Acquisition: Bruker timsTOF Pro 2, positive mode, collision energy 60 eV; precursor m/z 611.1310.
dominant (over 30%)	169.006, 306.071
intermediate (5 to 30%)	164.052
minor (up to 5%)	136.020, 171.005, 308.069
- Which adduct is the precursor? [2M+H]+
- What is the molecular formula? C13H14ClF2NO3
- What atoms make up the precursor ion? C26H29Cl2F4N2O6+
- Sum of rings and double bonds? 6
- Which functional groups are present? amide, alcohol, methoxy, benzene ring, pyrrolidine, aryl chloride
- Proposed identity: 1-(2-chloro-4-methoxybenzoyl)-3-(difluoromethyl)pyrrolidin-3-ol
- What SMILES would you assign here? COc1ccc(C(=O)N2CCC(O)(C(F)F)C2)c(Cl)c1
